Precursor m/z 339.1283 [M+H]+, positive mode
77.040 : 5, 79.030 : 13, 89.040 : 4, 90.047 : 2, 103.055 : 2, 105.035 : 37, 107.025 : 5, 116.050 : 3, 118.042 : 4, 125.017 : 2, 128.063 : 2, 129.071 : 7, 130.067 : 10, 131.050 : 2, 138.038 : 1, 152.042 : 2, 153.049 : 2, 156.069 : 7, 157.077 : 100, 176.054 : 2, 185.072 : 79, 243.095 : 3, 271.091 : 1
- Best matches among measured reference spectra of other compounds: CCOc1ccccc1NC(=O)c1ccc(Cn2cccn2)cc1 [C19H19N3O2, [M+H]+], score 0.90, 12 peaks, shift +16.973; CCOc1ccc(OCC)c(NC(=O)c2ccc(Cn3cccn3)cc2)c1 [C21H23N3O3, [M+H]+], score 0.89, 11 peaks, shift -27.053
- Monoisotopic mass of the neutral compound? 338.1201
- Candidate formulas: C18H18N4OS (+2.6 ppm), C10H14N10O4 (+3.2 ppm), C16H20FN2O3P (+4.3 ppm), C12H21Cl2FN6 (+6.3 ppm), C8H19F4N6O2P (-9.8 ppm); 71 CHNOPSFCl formulas within 10 ppm
- From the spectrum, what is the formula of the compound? C18H18N4OS
- Connectivity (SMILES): Cc1csc(N(C(=O)c2ccc(Cn3cccn3)cc2)C2CC2)n1
- Instrument: Bruker timsTOF Pro 2
- Which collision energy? 40 eV
- Collision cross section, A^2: 182.5
